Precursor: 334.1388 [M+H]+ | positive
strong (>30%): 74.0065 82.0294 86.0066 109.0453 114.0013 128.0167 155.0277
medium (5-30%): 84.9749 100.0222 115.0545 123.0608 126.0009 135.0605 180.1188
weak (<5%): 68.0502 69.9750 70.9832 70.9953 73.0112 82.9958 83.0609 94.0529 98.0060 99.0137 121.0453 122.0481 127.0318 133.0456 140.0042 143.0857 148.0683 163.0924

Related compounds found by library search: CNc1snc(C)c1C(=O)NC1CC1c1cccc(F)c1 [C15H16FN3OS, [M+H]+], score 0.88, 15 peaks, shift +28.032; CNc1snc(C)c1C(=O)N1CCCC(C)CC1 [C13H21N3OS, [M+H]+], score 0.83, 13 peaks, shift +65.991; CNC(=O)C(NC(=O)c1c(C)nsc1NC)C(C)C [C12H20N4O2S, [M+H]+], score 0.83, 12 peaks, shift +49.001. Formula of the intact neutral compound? C17H20FN3OS. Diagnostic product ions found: 109.0453 = fluorobenzyl. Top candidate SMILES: Fc1ccc(CC2CCN(C(=O)c3c(C)nsc3NC)C2)cc1. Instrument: Bruker timsTOF Pro 2. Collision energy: 60 eV. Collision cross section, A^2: 176.0.
